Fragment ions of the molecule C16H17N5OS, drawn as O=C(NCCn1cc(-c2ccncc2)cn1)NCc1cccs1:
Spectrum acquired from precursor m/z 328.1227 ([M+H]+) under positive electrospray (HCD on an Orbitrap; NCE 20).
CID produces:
ABUNDANT, >30%: m/z 328.1226 [C16H18N5OS+]
LESS ABUNDANT, 5-30%: m/z 146.0712 [C8H8N3+], 215.0928 [C11H11N4O+], 183.0587 [C8H11N2OS+]
LOW ABUNDANCE, <5%: m/z 97.0105 [C5H5S+], 189.1135 [C10H13N4+]
